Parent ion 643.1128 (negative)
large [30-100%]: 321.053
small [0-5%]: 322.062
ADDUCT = [2M-H]-
FORMULA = C12H13F3N2O3S
INSTRUMENT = Bruker timsTOF Pro 2
COLLISION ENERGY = 20 eV
CCS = 232.9
